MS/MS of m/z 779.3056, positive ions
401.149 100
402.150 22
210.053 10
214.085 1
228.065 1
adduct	[2M+Na]+
formula	C22H22N2O4
precursor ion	C44H44N4NaO8+
groups	carboxylic acid; amide; lactam; benzene ring; pyrrolidine
smiles	O=C(O)C1CN(C(=O)CN2C(=O)CCc3ccccc32)CC1c1ccccc1
instrument	Bruker timsTOF Pro 2
collision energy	60 eV
ccs	282.9
